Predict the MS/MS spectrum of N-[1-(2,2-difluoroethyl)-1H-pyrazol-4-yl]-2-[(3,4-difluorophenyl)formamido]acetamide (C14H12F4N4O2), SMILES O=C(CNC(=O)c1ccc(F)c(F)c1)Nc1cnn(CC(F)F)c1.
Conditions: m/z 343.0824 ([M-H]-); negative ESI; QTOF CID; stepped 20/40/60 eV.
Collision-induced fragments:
93.0152 [7]; 108.0209 [4]; 113.0213 [23]; 152.0319 [9]; 170.0423 [8]; 196.0219 [24]; 229.0547 [11]; 343.0832 [100]
Collision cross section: 177.4
